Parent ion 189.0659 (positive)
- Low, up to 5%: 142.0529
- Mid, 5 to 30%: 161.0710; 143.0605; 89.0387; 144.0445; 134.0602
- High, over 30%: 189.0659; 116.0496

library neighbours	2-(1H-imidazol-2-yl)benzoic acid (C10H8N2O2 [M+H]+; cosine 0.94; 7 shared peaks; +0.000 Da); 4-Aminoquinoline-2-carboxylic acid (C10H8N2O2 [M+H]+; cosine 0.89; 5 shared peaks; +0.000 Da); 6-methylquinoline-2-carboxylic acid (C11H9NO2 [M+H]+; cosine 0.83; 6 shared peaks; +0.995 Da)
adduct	[M+H]+
candidate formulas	C10H8N2O2 (+0.2 ppm), C7H12ClF3 (+3.5 ppm), C5H11F3N2S (-4.7 ppm), C5H9ClN6 (+4.8 ppm)
formula	C10H8N2O2
fragments	161.0710 C9H9N2O+; 144.0445 C9H6NO+; 143.0605 C9H7N2+
neutral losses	CO (carbon monoxide) to 161.0710; CH2O2 (formic acid (or H2O + CO)) to 143.0605
name	4-aminoisoquinoline-3-carboxylic acid
smiles	Nc1c(C(=O)O)ncc2ccccc12
instrument	Orbitrap ID-X
collision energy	stepped or merged NCE 20/45/60
